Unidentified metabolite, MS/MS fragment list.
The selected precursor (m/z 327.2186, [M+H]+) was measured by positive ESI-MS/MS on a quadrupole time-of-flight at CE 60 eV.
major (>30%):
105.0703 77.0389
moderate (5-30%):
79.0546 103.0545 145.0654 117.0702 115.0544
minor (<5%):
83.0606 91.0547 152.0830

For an [M+H]+ ion, the uncharged species has mass 327.2186 - 1.0073 = 326.2113 Da.
Searched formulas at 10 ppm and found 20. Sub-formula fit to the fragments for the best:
C16H27FN4O2 -1.5 ppm, 92%
C19H26N4O +2.0 ppm, 99%
C12H23FN10 +6.8 ppm, 94%
Top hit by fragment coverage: C19H26N4O [+2.0 ppm, RDBE 9]
Product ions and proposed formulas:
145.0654 C10H9O+, loss of C9H18N4
117.0702 C9H9+, loss of C10H18N4O
115.0544 C9H7+, loss of C10H20N4O
105.0703 C8H9+, loss of C11H18N4O
103.0545 C8H7+, loss of C11H20N4O
79.0546 C6H7+, loss of C13H20N4O
77.0389 C6H5+, loss of C13H22N4O; phenyl
Everything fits 2-{cyclopropyl[(4-methylphenyl)methyl]amino}-N-(1,3,5-trimethyl-1H-pyrazol-4-yl)acetamide, C19H26N4O, SMILES Cc1ccc(CN(CC(=O)Nc2c(C)nn(C)c2C)C2CC2)cc1.
